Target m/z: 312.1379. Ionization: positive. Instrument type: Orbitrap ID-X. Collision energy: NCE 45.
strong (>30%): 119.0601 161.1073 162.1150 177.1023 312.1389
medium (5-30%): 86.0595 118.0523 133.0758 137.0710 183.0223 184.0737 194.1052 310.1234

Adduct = [M+H]+
Formula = C14H21N3O3S
Fragments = 162.1150 C10H14N2+, 161.1073 C10H13N2+, 119.0601 C7H7N2+, 118.0523 C7H6N2+, 86.0595 C4H8NO+
Groups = aniline nitrogen, sulfonamide, benzene ring, morpholine, pyrrolidine
Smiles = C1CN(S(=O)(=O)c2ccc(N3CCCC3)c(N)c2)CCO1
